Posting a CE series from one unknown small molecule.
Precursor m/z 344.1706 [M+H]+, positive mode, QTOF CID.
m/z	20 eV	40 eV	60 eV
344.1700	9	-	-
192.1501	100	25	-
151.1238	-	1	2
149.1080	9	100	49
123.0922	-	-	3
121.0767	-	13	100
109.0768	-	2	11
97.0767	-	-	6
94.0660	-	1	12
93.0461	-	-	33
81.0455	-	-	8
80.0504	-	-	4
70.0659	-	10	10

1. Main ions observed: 192.1501 C11H18N3+; 70.0659 C4H8N+
2. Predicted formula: C15H20F3N5O
3. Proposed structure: CCn1cc(C2CCN(Cc3nc(CC(F)(F)F)no3)CC2)cn1
